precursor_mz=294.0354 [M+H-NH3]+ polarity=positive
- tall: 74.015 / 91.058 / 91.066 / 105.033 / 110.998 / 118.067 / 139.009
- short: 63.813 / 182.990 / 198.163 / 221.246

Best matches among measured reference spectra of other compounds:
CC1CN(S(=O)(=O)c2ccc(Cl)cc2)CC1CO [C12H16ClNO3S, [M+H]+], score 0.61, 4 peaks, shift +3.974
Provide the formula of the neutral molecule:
C14H15ClN2O2S
Peak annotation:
139.009 C6H5NOS+, 110.998 C6H4Cl+, 74.015 C6H2+
Top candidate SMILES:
NC(CNS(=O)(=O)c1ccccc1Cl)c1ccccc1
Which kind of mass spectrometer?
Bruker timsTOF Pro 2
Collision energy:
40 eV
Collision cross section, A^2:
158.4
